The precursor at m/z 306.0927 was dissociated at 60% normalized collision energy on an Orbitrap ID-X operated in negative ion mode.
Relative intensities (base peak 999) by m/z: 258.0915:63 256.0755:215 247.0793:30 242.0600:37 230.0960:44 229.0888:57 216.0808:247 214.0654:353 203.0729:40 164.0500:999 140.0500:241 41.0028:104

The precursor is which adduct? [M-H]-
Best-fit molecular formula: C19H14FNO2
Structure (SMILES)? N#CCc1ccccc1C#Cc1ccc(CCC(=O)O)c(F)c1
